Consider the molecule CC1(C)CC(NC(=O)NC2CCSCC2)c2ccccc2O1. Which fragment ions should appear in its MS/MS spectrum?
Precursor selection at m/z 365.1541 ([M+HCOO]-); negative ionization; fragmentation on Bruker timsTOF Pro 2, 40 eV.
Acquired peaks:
m/z 93.0328 = 81 C6H5O- | 116.0538 = 41 C5H10NS- | 120.0447 = 999 C7H6NO- | 176.1052 = 331 | 176.1079 = 270 C11H14NO- | 176.1113 = 194.
